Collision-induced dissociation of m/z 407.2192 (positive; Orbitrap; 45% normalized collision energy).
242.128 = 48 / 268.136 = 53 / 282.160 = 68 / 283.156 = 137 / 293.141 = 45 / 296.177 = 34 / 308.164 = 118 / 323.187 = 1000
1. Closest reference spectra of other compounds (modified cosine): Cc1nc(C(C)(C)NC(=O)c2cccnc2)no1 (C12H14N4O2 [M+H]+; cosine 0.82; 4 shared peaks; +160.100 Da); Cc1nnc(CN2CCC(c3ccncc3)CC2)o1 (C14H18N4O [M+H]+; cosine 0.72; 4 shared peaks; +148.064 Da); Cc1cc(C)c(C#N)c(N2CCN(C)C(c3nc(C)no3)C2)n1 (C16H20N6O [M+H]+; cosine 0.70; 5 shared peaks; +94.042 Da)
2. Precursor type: [M+H]+
3. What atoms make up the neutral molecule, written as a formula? C22H26N6O2
4. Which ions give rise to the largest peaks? 323.187 C19H23N4O+; 293.141 C17H17N4O+; 283.156 C16H19N4O+
5. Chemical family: Organoheterocyclic compounds / Azoles
6. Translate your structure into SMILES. CCC(Nc1cc(C)nc2c(-c3ccc(OC)cc3C)c(C)nn12)c1nc(C)no1
7. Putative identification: Verucerfont
